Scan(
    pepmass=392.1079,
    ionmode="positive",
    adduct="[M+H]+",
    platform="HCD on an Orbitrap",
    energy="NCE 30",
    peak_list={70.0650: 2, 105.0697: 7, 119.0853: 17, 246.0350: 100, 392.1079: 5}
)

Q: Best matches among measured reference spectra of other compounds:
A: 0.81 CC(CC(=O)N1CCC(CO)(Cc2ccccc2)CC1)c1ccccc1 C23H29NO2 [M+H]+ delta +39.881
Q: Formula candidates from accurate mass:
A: C16H12F3N7O2 (+0.4 ppm), C20H22ClNO3S (-0.7 ppm), C29H13NO (+2.3 ppm), C17H23ClFNO4S (-3.6 ppm); 72 CHNOPSFCl formulas within 5 ppm
Q: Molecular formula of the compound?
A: C20H22ClNO3S
Q: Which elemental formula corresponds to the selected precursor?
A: C20H23ClNO3S+
Q: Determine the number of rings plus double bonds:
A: 10
Q: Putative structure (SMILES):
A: Cc1ccccc1CCC(=O)N1CCC(S(=O)(=O)c2ccc(Cl)cc2)C1
